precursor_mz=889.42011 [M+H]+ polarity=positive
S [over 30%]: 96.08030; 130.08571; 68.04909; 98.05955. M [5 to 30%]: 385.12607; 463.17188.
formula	C49H54F2N8O6
class	Fluorenes
smiles	COC(=O)NC(C(=O)N1CC2(CC2)CC1c1ncc(-c2ccc3c(c2)C(F)(F)c2cc(-c4ccc5nc(C6C7CCC(C7)N6C(=O)C(NC(=O)OC)C(C)C)[nH]c5c4)ccc2-3)[nH]1)C(C)C
name	Ledipasvir
instrument	Orbitrap ID-X
collision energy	60% (normalized)
